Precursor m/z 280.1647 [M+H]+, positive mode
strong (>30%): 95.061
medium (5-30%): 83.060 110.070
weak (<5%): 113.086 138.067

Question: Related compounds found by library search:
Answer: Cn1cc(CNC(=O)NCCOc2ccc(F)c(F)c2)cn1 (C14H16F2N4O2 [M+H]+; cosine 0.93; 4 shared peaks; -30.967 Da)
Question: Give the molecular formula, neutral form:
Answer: C14H21N3O3
Question: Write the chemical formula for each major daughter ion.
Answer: 110.070 C5H8N3+, 95.061 C5H7N2+, 83.060 C4H7N2+
Question: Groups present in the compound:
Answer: carboxylic acid; amide; pyrazole
Question: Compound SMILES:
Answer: Cn1nccc1C(NC(=O)C1CC1C(C)(C)C)C(=O)O
Question: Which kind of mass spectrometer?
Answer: Bruker timsTOF Pro 2
Question: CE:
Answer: 40 eV
Question: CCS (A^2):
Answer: 174.1
